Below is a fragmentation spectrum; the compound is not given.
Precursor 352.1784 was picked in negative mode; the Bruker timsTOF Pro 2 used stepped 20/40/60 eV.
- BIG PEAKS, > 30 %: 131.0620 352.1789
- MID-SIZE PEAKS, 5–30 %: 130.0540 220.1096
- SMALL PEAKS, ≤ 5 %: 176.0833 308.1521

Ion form [M-H]-; neutral M computed as 352.1784 + 1.0073 = 353.1857.
Formula: C19H23N5O2, +1.4 ppm, RDBE 11 (one of 35 candidates at 10 ppm).
Annotated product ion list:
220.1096 C11H14N3O2-, loss of C8H8N2
176.0833 C9H10N3O-, loss of C10H12N2O
131.0620 C8H7N2-, loss of C11H15N3O2
130.0540 C8H6N2-, loss of C11H16N3O2
Everything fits Cc1nc2ccccc2n1CCNC(=O)c1n[nH]c2c1CC(C)OC2C, a C19H23N5O2 molecule.
